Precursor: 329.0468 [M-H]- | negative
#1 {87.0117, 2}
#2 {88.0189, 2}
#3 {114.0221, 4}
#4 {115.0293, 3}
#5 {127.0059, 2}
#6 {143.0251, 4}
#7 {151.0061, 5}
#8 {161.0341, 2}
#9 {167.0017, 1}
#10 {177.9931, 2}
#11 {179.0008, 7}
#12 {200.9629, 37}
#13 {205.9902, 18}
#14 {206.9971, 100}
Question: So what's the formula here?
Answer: C14H16Cl2N2O3
Question: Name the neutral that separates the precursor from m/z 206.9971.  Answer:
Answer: C5H11ClO
Question: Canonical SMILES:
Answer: CC(=O)Nc1cc(Cl)c(NC(=O)COCC2CC2)c(Cl)c1
Question: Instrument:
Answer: Bruker timsTOF Pro 2
Question: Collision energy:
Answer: 60 eV
Question: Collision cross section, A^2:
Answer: 176.4
